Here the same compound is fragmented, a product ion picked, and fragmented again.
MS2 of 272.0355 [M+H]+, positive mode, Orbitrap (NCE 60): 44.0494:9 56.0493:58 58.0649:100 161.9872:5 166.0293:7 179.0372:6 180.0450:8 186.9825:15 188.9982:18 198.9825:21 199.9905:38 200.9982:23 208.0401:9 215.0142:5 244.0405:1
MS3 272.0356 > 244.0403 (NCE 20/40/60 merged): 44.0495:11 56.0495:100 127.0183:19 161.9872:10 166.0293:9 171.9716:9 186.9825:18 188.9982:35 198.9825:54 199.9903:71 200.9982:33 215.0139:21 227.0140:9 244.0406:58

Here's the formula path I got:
C11H12Cl2N3O+ -(CO)-> C10H12Cl2N3+
What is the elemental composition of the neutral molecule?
C11H11Cl2N3O
Best-matching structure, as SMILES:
O=C1Nc2cc(Cl)c(Cl)cc2N2CCNCC12
Q: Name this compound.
(Rac)-WAY-161503
